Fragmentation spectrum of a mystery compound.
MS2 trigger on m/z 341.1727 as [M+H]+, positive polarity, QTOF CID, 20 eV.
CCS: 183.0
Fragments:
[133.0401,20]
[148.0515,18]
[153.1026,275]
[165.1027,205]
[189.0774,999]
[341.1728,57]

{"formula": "C17H20N6O2", "smiles": "Cc1noc(-c2cccnc2NCC2CCOC2c2cnn(C)c2)n1"}
